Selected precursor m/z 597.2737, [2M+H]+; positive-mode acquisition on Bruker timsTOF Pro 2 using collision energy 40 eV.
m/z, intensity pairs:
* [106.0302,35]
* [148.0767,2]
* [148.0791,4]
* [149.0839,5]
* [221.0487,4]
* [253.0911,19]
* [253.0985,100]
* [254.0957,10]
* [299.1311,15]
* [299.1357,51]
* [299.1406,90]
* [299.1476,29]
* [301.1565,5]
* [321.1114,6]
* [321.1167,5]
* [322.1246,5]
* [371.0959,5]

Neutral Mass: 298.1317
Formula: C17H18N2O3
Precursor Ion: C34H37N4O6+
Smiles: CCOC(=O)c1ccccc1N(CC)C(=O)c1cccnc1
